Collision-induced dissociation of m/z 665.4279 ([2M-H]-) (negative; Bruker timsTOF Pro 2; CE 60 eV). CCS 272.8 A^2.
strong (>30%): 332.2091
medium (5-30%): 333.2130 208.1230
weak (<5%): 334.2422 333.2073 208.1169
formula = C17H27N5O2
fragments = 332.2091 C17H26N5O2-
name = 3-[1-(2-ethylcyclopentanecarbonyl)piperidin-4-yl]-N-methyl-1H-1,2,4-triazole-5-carboxamide
smiles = CCC1CCCC1C(=O)N1CCC(c2n[nH]c(C(=O)NC)n2)CC1
